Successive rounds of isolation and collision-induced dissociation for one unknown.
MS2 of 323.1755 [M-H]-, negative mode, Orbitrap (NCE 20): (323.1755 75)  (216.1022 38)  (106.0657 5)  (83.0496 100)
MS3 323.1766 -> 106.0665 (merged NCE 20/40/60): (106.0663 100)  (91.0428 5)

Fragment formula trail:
C20H23N2O2- -(C13H15NO2)-> C7H8N-
Question: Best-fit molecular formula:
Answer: C20H24N2O2
Question: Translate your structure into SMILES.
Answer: Cc1cccc(NC(=O)CCCCC(=O)Nc2cccc(C)c2)c1
